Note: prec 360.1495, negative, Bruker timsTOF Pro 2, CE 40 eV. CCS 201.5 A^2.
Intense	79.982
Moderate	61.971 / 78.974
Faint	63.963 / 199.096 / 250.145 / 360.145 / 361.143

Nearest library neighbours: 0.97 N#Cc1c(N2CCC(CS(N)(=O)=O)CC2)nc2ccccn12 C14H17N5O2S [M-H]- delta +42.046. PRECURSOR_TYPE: [M-H]-. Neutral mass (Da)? 361.1572. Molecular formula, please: C17H23N5O2S. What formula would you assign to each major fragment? 79.982 H2NO2S-; 78.974 HNO2S-; 61.971 NOS-. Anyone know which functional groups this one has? sulfonamide, pyridine, piperidine, pyrimidine. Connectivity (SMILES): CCc1cc(N2CCC(CS(N)(=O)=O)CC2)nc(-c2ccncc2)n1.
